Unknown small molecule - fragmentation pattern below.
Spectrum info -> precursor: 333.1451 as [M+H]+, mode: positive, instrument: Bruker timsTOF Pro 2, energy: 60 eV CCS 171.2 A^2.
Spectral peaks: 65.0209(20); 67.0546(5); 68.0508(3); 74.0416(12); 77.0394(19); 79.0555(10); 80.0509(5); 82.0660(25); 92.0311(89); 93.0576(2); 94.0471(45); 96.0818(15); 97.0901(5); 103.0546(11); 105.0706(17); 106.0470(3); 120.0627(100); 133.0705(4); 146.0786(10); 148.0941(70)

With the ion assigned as [M+H]+, the free molecule has mass 333.1451 - 1.0073 = 332.1378.
Elemental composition C15H22F2N2O2S (+2.5 ppm, RDBE 5), picked from 61 formulas within 10 ppm.
Product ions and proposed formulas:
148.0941 C7H12F2N+, loss of C8H11NO2S
120.0627 C5H8F2N+, loss of C10H15NO2S
96.0818 C6H10N+, loss of C9H13F2NO2S
94.0471 C3H6F2N+, loss of C12H17NO2S
92.0311 C3H4F2N+, loss of C12H19NO2S
82.0660 C5H8N+, loss of C10H15F2NO2S
65.0209 C2H3F2+, loss of C13H20N2O2S
The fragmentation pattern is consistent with CCc1ccccc1S(=O)(=O)NC1CCN(CC(F)F)CC1, formula C15H22F2N2O2S.
